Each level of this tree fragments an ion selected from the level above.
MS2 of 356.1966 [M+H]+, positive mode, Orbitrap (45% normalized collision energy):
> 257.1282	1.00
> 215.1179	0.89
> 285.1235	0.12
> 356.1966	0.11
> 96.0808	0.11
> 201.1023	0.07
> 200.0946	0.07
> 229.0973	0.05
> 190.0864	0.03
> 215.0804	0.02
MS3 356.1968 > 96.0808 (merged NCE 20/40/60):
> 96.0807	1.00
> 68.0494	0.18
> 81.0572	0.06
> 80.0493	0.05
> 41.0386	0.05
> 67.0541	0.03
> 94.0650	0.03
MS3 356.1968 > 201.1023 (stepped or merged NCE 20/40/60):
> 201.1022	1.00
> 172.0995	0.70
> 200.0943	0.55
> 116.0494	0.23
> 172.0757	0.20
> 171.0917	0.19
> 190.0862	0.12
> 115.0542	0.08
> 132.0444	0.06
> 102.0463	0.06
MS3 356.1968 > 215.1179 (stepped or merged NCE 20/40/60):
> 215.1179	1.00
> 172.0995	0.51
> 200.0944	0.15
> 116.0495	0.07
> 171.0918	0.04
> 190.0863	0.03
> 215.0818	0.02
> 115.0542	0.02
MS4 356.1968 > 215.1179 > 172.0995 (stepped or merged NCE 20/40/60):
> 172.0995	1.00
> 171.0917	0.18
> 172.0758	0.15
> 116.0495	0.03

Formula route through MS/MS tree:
C20H26N3O3+ -(C14H16N2O3)-> C6H10N+
C20H26N3O3+ -(C8H13NO2)-> C12H13N2O+
C20H26N3O3+ -(C7H11NO2)-> C13H15N2O+ -(C2H3O)-> C11H12N2+
1. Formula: C20H25N3O3
2. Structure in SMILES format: COc1ccc2c(C)cc(N3CCOC(C(=O)N4CCCC4)C3)nc2c1
